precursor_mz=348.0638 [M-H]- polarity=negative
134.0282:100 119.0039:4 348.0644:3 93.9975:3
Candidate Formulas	C13H14F3N3O3S (+0.8 ppm), C10H16ClN7O3S (-3.8 ppm), C16H13F2N3O2S (+4.1 ppm); 103 CHNOPSFCl formulas within 10 ppm
Formula	C13H14F3N3O3S
Smiles	CC(C)(NS(C)(=O)=O)c1nc(-c2cccc(C(F)(F)F)c2)no1
Instrument	Bruker timsTOF Pro 2
Collision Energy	20/40/60 eV combined
Ccs	188.3
